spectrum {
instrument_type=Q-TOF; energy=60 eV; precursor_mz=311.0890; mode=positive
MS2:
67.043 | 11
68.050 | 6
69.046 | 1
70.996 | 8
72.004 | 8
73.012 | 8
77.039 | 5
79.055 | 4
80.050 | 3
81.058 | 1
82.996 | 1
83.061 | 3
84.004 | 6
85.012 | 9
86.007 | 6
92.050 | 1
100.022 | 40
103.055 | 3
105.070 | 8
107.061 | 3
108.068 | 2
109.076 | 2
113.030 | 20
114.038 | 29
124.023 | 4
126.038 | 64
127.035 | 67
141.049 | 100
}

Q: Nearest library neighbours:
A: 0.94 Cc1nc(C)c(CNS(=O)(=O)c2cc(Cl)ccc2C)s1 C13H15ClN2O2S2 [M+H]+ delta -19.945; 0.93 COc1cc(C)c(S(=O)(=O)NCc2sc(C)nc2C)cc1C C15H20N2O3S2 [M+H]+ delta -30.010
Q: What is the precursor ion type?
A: [M+H]+
Q: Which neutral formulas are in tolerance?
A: C14H18N2O2S2 (+2.4 ppm), C12H23O3PS2 (-2.9 ppm), C9H19ClN6S2 (+5.2 ppm), C8H12F2N6O5 (-6.5 ppm), C14H13ClF2N4 (+6.6 ppm); 64 CHNOPSFCl formulas within 10 ppm
Q: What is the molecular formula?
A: C14H18N2O2S2
Q: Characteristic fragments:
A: 77.039 = phenyl
Q: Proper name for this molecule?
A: N-[(2,4-dimethyl-1,3-thiazol-5-yl)methyl]-2,5-dimethylbenzene-1-sulfonamide
Q: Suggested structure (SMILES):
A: Cc1ccc(C)c(S(=O)(=O)NCc2sc(C)nc2C)c1
